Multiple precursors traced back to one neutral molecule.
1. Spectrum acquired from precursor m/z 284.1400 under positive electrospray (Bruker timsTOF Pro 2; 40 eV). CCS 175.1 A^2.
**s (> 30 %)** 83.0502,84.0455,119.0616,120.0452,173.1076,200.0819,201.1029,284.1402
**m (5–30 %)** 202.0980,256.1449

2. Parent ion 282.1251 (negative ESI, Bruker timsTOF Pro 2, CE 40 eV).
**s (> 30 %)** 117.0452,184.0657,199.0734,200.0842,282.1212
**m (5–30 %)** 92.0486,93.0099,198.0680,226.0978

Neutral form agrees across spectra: 283.1327 from 284.1400 as [M+H]+, 283.1324 from 282.1251 as [M-H]-.
FORMULA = C16H17N3O2
FRAGMENTS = from the [M-H]- precursor, 226.0978 C13H12N3O-, 198.0680 C11H8N3O-, 93.0099 C4HN2O-, 92.0486 C6H6N-
NAME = 1-methyl-N-[4-(4-methyl-6-oxo-1,6-dihydropyrimidin-2-yl)phenyl]cyclopropane-1-carboxamide
SMILES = Cc1cc(=O)[nH]c(-c2ccc(NC(=O)C3(C)CC3)cc2)n1
